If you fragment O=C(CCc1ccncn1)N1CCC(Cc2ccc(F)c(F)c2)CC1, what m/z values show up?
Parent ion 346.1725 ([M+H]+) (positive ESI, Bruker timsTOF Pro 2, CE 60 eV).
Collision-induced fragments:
Dominant (> 30 %): 107.061
Intermediate (5–30 %): 135.056 [C7H7N2O+]	80.051
Minor (≤ 5 %): 212.125 [C12H16F2N+]	127.036 [C7H5F2+]	79.030
Collision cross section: 186.7
